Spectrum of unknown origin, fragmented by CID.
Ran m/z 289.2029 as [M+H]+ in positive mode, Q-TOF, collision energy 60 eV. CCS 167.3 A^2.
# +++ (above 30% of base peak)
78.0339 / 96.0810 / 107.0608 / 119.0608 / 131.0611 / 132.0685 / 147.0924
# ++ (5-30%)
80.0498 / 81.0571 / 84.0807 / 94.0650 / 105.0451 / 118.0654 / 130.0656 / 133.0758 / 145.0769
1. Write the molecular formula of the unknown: C16H24N4O
2. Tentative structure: CN(C(=O)CN1CCC(CNc2ccccn2)C1)C1CC1
3. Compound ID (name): N-cyclopropyl-N-methyl-2-(3-{[(pyridin-2-yl)amino]methyl}pyrrolidin-1-yl)acetamide
